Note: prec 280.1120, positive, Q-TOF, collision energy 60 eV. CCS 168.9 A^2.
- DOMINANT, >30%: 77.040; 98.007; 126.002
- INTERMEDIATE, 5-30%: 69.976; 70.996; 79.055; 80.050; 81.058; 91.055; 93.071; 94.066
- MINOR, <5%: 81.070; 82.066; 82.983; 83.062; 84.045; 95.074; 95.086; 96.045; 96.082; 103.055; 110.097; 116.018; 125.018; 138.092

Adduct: [M+H]+
Precursor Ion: C13H18N3O2S+
Formula: C13H17N3O2S
Rdbe: 7
Smiles: Cc1cc(C(=O)NC2CCC(=O)NC2C2CC2)ns1
